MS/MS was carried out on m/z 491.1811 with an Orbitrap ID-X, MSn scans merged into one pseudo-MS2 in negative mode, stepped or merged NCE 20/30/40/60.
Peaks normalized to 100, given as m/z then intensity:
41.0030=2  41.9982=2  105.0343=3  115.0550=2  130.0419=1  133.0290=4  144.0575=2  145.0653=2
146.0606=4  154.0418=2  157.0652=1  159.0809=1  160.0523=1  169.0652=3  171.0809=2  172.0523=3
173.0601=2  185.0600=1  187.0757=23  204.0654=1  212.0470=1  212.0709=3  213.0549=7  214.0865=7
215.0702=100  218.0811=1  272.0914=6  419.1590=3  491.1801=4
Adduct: [M-H]-
Formula: C27H28N2O7
Smiles: Cc1cc(OCC(=O)NC(Cc2ccccc2)C(=O)NCCC(=O)O)c2c3c(c(=O)oc2c1)CCC3
Name: EiM07-17368
